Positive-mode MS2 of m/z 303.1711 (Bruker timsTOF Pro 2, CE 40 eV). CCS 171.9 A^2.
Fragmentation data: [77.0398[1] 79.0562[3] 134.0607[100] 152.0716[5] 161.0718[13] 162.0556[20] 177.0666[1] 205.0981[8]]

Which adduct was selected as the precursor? [M+H]+. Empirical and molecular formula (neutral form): C17H22N2O3. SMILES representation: c1nc(C(=O)N2CCOCC3(CCC3)C2)cc2c1OCCC2.
